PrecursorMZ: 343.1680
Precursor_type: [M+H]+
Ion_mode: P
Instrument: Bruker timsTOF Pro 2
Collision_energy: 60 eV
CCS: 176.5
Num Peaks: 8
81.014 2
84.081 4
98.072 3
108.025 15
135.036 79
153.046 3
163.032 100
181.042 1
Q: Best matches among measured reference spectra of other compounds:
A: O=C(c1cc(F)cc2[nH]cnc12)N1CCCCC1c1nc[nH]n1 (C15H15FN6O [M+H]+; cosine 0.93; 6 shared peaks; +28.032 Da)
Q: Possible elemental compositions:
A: C14H28FO6P (-0.1 ppm), C17H19FN6O (+0.8 ppm), C19H23ClN4 (-1.2 ppm), C16H26N2O4S (-1.8 ppm), C17H24F2N2OS (+8.7 ppm); 56 CHNOPSFCl formulas within 10 ppm
Q: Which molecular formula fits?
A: C17H19FN6O
Q: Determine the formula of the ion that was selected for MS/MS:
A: C17H20FN6O+
Q: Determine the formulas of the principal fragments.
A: 163.032 C8H4FN2O+, 135.036 C7H4FN2+, 84.081 C5H10N+
Q: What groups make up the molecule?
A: amide; benzene ring; piperidine; imidazole; aryl fluoride
Q: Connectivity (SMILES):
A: Cc1nc(C)n(C2CCCN(C(=O)c3cc(F)cc4[nH]cnc34)C2)n1
